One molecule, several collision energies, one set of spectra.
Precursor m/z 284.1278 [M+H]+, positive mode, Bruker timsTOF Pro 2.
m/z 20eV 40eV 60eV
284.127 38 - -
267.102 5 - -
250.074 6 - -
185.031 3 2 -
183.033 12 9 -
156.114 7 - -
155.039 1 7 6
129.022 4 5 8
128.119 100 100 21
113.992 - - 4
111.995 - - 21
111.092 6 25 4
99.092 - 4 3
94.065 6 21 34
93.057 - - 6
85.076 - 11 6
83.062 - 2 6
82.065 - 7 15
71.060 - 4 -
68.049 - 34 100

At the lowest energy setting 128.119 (C6H14N3+) is the base peak; at the highest, 68.049 (C4H6N+) is.
Q: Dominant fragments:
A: 183.033 C8H8ClN2O+; 128.119 C6H14N3+; 111.995 C5H3ClN+; 111.092 C6H11N2+; 94.065 C6H8N+; 85.076 C4H9N2+; 82.065 C5H8N+; 68.049 C4H6N+
Q: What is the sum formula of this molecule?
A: C12H18ClN5O
Q: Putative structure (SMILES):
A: CC(C(=O)Nc1ccc(Cl)cn1)N1CC(N)C(N)C1
